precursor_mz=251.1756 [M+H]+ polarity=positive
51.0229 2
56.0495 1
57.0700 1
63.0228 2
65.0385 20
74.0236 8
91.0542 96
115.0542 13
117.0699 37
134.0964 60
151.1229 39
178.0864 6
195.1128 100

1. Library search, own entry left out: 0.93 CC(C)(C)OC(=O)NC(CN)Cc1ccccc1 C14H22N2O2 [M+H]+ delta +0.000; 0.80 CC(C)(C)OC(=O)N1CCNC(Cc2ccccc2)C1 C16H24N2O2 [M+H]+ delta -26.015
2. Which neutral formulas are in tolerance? C14H22N2O2 (+0.8 ppm), C11H23FN2O3 (-3.8 ppm), C9H23ClN6 (+4.2 ppm); 4 CHNOPSFCl formulas within 5 ppm
3. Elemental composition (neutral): C14H22N2O2
4. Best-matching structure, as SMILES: CC(C)(C)OC(=O)NCC(N)Cc1ccccc1
5. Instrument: Orbitrap ID-X, MSn scans merged into one pseudo-MS2
6. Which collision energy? merged NCE 15/20/40/60
